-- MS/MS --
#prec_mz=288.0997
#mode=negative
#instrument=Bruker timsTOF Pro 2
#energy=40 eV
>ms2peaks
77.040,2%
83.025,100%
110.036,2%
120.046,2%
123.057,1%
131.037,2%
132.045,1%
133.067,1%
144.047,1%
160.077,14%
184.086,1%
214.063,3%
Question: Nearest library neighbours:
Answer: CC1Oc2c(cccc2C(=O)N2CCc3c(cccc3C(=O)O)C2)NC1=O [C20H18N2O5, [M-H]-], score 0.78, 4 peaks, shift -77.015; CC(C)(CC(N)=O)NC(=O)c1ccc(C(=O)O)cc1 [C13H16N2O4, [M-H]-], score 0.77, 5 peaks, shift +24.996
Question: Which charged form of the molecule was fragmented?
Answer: [M-H]-
Question: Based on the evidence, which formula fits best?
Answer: C14H15N3O4
Question: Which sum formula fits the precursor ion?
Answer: C14H14N3O4-
Question: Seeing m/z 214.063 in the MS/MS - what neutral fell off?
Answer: C3H6O2
Question: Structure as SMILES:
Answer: CCC(NC(=O)c1cccc(C(=O)O)c1)c1noc(C)n1
Question: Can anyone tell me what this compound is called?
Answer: 3-{[1-(5-methyl-1,2,4-oxadiazol-3-yl)propyl]carbamoyl}benzoic acid
